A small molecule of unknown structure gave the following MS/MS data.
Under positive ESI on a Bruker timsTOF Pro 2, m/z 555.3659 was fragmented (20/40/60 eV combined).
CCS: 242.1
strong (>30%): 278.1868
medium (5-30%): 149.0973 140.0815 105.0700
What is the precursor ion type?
[2M+H]+
Monoisotopic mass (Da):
277.1790
What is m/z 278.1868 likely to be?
C15H24N3O2+
Predicted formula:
C15H23N3O2
Inferred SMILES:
Cc1noc(C2CN(C(=O)CCC3CCCCC3)C2)n1
